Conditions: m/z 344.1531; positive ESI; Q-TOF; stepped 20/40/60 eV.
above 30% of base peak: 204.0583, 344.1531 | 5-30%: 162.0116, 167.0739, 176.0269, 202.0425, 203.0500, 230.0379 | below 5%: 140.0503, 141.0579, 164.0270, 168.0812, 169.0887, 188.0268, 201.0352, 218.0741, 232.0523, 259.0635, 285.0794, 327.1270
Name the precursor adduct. [M+H]+. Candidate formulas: C11H24Cl2FN7 (+1.2 ppm), C19H22ClN3O (+2.0 ppm), C22H18FN3 (-7.7 ppm); 50 CHNOPSFCl formulas within 10 ppm. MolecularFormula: C19H22ClN3O. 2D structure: C1CC1c1cc(C(=O)N2CCC(N)CC2C)c2cc(Cl)ccc2n1. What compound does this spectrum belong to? 1-(6-chloro-2-cyclopropylquinoline-4-carbonyl)-2-methylpiperidin-4-amine.
